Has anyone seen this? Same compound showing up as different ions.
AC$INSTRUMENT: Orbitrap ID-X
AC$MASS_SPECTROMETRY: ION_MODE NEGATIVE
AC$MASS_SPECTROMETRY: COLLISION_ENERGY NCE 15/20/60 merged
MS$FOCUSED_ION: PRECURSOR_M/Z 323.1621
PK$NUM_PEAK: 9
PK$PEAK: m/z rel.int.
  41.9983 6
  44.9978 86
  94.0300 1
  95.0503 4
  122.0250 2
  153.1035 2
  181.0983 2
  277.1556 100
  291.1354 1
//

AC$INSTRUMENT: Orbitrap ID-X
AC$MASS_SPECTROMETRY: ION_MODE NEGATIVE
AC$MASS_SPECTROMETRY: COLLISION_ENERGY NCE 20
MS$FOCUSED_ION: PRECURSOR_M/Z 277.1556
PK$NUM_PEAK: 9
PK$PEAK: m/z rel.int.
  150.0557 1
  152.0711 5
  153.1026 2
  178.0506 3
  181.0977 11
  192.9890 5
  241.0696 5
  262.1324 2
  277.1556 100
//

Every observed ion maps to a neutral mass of 278.1639 from 323.1621 as [M+HCOO]-, 278.1629 from 277.1556 as [M-H]-.
Question: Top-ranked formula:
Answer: C15H22N2O3
Question: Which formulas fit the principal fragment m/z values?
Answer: from the [M+HCOO]- precursor, 277.1556 C15H21N2O3-; 95.0503 C6H7O-; 41.9983 CNO-
Question: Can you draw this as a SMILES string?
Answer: Cc1coc(C)c1C(=O)NCC(=O)NC1CCCCC1
